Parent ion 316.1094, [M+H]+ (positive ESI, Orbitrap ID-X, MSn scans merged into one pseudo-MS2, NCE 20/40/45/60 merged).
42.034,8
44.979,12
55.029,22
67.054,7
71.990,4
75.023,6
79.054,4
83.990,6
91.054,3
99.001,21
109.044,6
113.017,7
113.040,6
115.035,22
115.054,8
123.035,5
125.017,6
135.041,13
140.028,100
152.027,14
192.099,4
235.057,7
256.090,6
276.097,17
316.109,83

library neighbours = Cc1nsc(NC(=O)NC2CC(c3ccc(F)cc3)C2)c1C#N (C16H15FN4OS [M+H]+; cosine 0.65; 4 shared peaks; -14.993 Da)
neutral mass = 315.1017
formula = C14H16F3N3S
precursor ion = C14H17F3N3S+
fragments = 276.097 C14H15FN3S+, 152.027 C6H6N3S+, 140.028 C5H6N3S+, 135.041 C6H6F3+, 115.035 C6H5F2+
rdbe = 7
smiles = Cc1nsc(N2CCC(C(F)(F)F)C3(CCC3)C2)c1C#N
